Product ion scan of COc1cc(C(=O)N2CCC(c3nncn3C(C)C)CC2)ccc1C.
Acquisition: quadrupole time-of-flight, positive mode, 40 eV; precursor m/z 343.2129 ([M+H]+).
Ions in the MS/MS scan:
77.0400 (2, C6H5+), 91.0554 (11, C7H7+), 121.0657 (18, C8H9O+), 149.0607 (100, C9H9O2+)
CCS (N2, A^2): 185.9
